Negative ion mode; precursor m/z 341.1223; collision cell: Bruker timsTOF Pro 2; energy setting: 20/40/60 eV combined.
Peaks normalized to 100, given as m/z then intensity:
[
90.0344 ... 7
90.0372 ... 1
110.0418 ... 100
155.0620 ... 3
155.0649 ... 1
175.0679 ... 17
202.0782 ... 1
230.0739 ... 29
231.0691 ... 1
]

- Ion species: [M-H]-
- Assigned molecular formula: C18H16F2N4O
- Write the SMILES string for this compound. Cc1nccn1-c1ccc(CNC(=O)Nc2ccccc2F)cc1F
